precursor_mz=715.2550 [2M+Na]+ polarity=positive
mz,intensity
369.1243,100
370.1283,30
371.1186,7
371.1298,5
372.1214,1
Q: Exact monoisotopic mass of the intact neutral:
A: 346.1351
Q: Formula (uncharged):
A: C18H22N2O3S
Q: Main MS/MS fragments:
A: 369.1243 C18H22N2NaO3S+
Q: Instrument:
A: Bruker timsTOF Pro 2
Q: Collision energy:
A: 20 eV
Q: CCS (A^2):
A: 256.3
